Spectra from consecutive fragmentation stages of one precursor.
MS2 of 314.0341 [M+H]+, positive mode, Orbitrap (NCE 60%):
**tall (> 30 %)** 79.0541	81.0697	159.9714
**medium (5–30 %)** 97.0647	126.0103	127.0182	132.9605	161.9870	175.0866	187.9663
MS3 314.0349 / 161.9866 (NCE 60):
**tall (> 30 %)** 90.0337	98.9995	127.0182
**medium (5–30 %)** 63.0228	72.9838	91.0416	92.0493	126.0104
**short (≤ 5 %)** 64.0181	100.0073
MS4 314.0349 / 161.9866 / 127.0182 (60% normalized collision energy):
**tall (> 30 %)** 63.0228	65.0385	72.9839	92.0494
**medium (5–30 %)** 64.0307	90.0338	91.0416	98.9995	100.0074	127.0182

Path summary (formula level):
C14H14Cl2NO3+, minus C8H8O3 gives C6H6Cl2N+, minus Cl gives C6H6ClN+
Predicted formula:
C14H13Cl2NO3
2D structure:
Clc1ccc(Cl)c(NC(=O)C2CC=CCC2C(=O)O)c1
